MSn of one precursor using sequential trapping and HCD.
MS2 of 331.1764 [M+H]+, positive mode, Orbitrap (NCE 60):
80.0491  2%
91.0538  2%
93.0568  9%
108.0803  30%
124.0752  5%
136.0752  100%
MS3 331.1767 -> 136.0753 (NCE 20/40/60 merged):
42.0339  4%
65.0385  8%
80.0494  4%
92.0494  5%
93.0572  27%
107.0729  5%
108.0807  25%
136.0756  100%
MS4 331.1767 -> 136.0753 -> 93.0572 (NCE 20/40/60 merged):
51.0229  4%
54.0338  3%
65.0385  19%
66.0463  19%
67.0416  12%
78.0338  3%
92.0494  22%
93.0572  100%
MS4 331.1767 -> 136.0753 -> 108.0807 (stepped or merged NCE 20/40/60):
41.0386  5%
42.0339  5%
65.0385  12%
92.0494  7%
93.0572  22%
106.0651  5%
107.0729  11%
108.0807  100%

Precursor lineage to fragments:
C17H23N4O3+ -(C9H13N3O2)-> C8H10NO+ -(C2H3O)-> C6H7N+
C17H23N4O3+ -(C9H13N3O2)-> C8H10NO+ -(CO)-> C7H10N+
Q: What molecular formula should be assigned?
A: C17H22N4O3
Q: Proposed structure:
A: Cc1cc(C)c(CNC(=O)c2n[nH]c3c2CC(C)OC3C)c(=O)[nH]1
